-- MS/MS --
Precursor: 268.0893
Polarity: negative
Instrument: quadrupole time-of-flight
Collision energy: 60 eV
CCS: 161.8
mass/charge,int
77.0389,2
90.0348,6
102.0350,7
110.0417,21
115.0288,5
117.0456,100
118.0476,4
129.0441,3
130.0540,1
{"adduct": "[M-H]-", "formula": "C15H12FN3O", "fragments": "117.0456 C7H5N2-; 110.0417 C6H5FN-; 102.0350 C7H4N-", "groups": "amide, benzene ring, pyrazole, aryl fluoride", "smiles": "C(C(=O)Nc1ccc(F)cc1)n1ncc2ccccc21"}
